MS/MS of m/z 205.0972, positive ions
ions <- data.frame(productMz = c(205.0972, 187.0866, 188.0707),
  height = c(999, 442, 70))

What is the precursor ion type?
[M+H]+
Molecular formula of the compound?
C11H12N2O2
Top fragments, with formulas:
188.0707 C11H10NO2+, 187.0866 C11H11N2O+
State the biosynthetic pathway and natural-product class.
Alkaloids > Anthranilic acid alkaloids > Quinazoline alkaloids
Tentative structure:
OCCCc1nc(O)c2ccccc2n1
Substance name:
Pegamine
Which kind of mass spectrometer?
Orbitrap ID-X
Collision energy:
20% (normalized)
